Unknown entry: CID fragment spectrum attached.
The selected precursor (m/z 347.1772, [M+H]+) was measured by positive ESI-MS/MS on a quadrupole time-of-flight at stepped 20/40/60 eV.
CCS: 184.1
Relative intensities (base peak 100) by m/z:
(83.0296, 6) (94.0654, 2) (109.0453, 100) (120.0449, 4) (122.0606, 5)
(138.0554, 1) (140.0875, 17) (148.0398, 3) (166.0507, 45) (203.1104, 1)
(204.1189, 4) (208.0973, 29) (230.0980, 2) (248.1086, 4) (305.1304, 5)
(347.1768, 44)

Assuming [M+H]+, what neutral mass results? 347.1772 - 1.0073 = 346.1699 Da.
Mass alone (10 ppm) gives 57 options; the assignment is C19H23FN2O3, error +1.9 ppm, RDBE 9.
Interpreting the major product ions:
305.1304 C16H18FN2O3+, loss of propene (C3H6)
208.0973 C11H14NO3+, loss of C8H10FN
166.0507 C8H8NO3+, loss of C11H16FN
140.0875 C8H11FN+, loss of C11H13NO3
122.0606 C7H8NO+, loss of C12H16FNO2
120.0449 C7H6NO+, loss of C12H18FNO2
109.0453 C7H6F+, loss of C12H18N2O3; fluorobenzyl
Substructures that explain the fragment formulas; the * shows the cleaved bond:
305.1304 *OC(=O)c1c(C)[nH]c(C(=O)N(C)Cc2ccccc2F)c1C
208.0973 *C(=O)c1[nH]c(C)c(C(=O)OC(C)C)c1C
166.0507 *OC(=O)c1c(C)[nH]c(C(*)=O)c1C
140.0875 *N(C)Cc1ccccc1F
This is propan-2-yl 5-{[(2-fluorophenyl)methyl](methyl)carbamoyl}-2,4-dimethyl-1H-pyrrole-3-carboxylate (C19H23FN2O3): Cc1[nH]c(C(=O)N(C)Cc2ccccc2F)c(C)c1C(=O)OC(C)C
